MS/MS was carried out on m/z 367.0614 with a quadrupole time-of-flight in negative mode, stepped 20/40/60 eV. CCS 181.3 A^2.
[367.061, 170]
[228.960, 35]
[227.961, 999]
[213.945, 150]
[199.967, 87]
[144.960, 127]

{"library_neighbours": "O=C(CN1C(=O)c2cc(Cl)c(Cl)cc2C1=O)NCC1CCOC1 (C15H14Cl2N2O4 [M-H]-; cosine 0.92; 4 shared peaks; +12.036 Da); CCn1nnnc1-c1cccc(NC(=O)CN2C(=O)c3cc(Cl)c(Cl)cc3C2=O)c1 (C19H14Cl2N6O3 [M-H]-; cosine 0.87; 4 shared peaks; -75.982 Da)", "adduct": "[M-H]-", "neutral_mass": "368.0694", "formula": "C17H18Cl2N2O3", "fragments": "227.961 C9H4Cl2NO2-; 213.945 C8H2Cl2NO2-; 144.960 C6H3Cl2-", "groups": "amide, imide, benzene ring, aryl chloride", "smiles": "C1CC(NC(=O)CN2C(=O)c3cc(Cl)c(Cl)cc3C2=O)CCC1C", "name": "2-(5,6-dichloro-1,3-dioxo-2,3-dihydro-1H-isoindol-2-yl)-N-(4-methylcyclohexyl)acetamide"}
